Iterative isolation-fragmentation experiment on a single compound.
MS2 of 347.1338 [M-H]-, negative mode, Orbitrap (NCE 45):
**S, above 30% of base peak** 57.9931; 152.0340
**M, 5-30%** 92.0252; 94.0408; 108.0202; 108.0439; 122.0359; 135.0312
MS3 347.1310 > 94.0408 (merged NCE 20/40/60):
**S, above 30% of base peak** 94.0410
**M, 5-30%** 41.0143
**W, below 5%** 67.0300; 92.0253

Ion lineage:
C17H17F2N4O2- -(C13H13F2NO2)-> C4H4N3-
{"formula": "C17H18F2N4O2", "class": "Pyrimidines and pyrimidine derivatives", "smiles": "O=C(NO)c1cnc(NC2(c3ccccc3)CCC(F)(F)CC2)nc1"}
